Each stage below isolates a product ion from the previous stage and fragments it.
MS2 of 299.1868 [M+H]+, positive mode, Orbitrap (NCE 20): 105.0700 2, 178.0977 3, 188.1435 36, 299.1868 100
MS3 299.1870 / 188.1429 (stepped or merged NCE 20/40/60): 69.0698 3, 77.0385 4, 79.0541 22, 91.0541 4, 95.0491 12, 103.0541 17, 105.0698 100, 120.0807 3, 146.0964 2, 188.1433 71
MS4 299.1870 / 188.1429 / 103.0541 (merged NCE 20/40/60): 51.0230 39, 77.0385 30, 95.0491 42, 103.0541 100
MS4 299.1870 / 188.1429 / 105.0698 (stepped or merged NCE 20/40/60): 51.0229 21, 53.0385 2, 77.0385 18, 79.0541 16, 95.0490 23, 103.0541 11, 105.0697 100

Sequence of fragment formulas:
C17H23N4O+, minus C4H5N3O gives C13H18N+, minus C5H11N gives C8H7+
C17H23N4O+, minus C4H5N3O gives C13H18N+, minus C5H9N gives C8H9+
Based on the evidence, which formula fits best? C17H22N4O
Structure, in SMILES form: O=C(NC1CCN(CCc2ccccc2)CC1)c1ccn[nH]1
